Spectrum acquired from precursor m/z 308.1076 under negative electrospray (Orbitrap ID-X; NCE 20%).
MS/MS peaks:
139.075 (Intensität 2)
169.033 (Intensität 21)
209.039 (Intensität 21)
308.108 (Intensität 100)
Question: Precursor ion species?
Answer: [M-H]-
Question: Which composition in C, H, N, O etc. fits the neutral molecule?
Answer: C14H19N3O3S
Question: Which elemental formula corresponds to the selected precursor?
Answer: C14H18N3O3S-
Question: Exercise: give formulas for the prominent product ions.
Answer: 169.033 C8H9O2S-
Question: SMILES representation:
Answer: CCc1ccccc1S(=O)(=O)Nc1nnc(C(C)(C)C)o1
